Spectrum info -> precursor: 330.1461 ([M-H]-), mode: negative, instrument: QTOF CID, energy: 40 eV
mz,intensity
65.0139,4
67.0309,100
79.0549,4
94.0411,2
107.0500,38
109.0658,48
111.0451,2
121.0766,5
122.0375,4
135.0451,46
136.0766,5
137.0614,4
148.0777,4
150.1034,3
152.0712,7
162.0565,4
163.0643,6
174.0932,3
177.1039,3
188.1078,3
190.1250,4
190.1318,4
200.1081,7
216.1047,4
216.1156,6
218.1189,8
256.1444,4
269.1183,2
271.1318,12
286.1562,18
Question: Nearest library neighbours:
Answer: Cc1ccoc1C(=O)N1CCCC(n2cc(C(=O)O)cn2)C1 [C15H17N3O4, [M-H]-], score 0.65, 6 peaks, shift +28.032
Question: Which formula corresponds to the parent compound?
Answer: C17H21N3O4
Question: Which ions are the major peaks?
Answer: 286.1562 C16H20N3O2-, 218.1189 C13H16NO2-, 200.1081 C13H14NO-, 152.0712 C8H10NO2-, 135.0451 C8H7O2-, 109.0658 C7H9O-, 107.0500 C7H7O-, 67.0309 C3H3N2-
Question: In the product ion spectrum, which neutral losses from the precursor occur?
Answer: CO2 (carbon dioxide) to 286.1562
Question: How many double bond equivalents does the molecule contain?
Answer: 9
Question: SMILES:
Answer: CC(C)c1occc1C(=O)N1CCC(n2cc(C(=O)O)cn2)CC1
